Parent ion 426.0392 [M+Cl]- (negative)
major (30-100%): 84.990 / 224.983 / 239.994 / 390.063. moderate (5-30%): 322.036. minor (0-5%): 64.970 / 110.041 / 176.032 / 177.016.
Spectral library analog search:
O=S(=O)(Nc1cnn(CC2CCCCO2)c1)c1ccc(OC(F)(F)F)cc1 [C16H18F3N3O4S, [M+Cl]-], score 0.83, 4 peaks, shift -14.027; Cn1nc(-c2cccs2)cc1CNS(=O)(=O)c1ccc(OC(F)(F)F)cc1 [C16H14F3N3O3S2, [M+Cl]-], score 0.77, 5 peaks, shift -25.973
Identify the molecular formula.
C16H16F3NO5S
Which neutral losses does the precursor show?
ClH (hydrogen chloride) to 390.063
Groups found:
alcohol; sulfonamide; benzene ring; furan; trifluoromethyl
Resolved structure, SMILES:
O=S(=O)(NCC(O)(c1ccco1)C1CC1)c1ccc(OC(F)(F)F)cc1
Which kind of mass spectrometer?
Orbitrap ID-X
Collision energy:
NCE 15/20/60 merged
